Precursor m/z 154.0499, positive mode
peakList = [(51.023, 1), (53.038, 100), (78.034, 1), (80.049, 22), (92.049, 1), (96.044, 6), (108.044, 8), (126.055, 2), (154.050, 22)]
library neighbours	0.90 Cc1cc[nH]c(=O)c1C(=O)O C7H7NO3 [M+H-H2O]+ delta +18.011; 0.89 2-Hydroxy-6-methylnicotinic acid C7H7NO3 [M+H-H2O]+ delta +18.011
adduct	[M+H]+
neutral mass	153.0426
candidate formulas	C7H7NO3 (+0.2 ppm), C5H9F2NS (+1.6 ppm)
formula	C7H7NO3
fragments	108.044 C6H6NO+; 96.044 C5H6NO+; 80.049 C5H6N+
neutral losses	CH2O2 (formic acid (or H2O + CO)) to 108.044
rdbe	5
smiles	O=C(O)c1coc(C2CC2)n1
name	2-cyclopropyl-1,3-oxazole-4-carboxylic acid
instrument	Orbitrap ID-X
collision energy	NCE 45%
